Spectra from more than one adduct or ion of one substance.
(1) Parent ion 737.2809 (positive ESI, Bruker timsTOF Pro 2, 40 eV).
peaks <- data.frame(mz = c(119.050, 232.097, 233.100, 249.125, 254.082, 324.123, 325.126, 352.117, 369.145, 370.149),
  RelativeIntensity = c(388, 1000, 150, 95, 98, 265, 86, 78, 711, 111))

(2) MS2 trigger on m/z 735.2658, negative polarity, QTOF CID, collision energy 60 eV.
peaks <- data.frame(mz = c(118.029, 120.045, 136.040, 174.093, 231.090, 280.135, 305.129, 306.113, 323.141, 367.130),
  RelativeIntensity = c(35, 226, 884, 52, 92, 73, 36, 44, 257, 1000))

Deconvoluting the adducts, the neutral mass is 368.1368 from 737.2809 as [2M+H]+, 368.1365 from 735.2658 as [2M-H]-.
formula	C20H20N2O5
fragments	from the [2M-H]- precursor, 367.130 C20H19N2O5-; 323.141 C19H19N2O3-; 280.135 C18H18NO2-; 136.040 C7H6NO2-; 120.045 C7H6NO-
smiles	NC(=O)c1ccccc1OCc1cccc(C(=O)N2CCCC2C(=O)O)c1
